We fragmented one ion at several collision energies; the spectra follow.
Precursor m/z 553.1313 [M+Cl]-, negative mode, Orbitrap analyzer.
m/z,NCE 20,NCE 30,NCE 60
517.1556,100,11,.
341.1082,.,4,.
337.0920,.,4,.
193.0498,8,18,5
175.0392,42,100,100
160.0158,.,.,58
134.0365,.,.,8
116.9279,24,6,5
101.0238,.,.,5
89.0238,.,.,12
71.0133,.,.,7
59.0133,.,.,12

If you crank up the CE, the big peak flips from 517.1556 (C22H29O14-) to 175.0392 (C10H7O3-).
- What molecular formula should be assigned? C22H30O14
- What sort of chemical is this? Phenylpropanoids and polyketides > Cinnamic acids and derivatives > Hydroxycinnamic acids and derivatives
- Assigned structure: COc1cc(C=CC(=O)OC2C(O)C(CO)OC2(CO)OC2OC(CO)C(O)C(O)C2O)ccc1O
- Known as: Sibiricose A5
- Known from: Polygala tenuifolia, Polygala sibirica, Polygala arillata
